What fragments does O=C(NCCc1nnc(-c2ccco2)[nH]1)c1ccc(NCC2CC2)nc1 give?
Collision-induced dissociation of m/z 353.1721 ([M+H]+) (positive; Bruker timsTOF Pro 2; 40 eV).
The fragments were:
	106.0533 43 (C6H6N2+)
	121.0402 344 (C6H5N2O+)
	133.0407 92 (C7H5N2O+)
	146.0611 50 (C9H8NO+)
	147.0566 56 (C8H7N2O+)
	175.0872 1000 (C10H11N2O+)
Ion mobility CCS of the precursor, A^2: 193.2
